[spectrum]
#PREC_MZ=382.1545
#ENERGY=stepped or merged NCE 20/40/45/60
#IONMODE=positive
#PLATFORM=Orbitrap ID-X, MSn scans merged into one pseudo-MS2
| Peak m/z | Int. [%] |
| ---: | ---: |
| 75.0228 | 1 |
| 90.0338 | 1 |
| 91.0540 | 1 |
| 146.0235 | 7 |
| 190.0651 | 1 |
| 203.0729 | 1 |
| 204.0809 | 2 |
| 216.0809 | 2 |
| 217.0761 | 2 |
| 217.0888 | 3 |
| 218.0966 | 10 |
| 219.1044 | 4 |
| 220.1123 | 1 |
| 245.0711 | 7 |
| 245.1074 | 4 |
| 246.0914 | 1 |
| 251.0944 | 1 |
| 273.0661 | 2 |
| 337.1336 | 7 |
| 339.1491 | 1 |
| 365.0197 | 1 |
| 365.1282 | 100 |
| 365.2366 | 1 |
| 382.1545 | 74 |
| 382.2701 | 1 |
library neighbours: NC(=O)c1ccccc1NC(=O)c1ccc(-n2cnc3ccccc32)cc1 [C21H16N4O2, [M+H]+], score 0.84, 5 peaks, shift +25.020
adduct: [M+H]+
formula: C24H19N3O2
precursor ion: C24H20N3O2+
fragments: 365.1282 C24H17N2O2+; 337.1336 C23H17N2O+; 245.0711 C16H9N2O+; 218.0966 C16H12N+; 146.0235 C8H4NO2+
smiles: Cc1ccc(-c2cc(C(=O)Nc3ccccc3C(N)=O)c3ccccc3n2)cc1
name: N-(2-carbamoylphenyl)-2-(4-methylphenyl)quinoline-4-carboxamide
